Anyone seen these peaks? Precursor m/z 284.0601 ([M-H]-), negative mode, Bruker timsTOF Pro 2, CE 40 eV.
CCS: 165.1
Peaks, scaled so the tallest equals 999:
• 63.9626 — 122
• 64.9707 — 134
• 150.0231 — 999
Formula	C12H15NO5S
Precursor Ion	C12H14NO5S-
Groups	carboxylic acid, sulfonamide, benzene ring, morpholine
Smiles	Cc1ccc(C(=O)O)cc1S(=O)(=O)N1CCOCC1
Name	4-methyl-3-(morpholine-4-sulfonyl)benzoic acid
